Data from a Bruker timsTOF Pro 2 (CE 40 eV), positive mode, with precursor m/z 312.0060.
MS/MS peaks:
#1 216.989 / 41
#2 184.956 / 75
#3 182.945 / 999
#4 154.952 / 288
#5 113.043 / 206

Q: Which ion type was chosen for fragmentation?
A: [M+H-H2O]+
Q: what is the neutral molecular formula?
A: C13H16BrNO2S
Q: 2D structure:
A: O=C(NCC1(O)CCSCC1)c1ccccc1Br
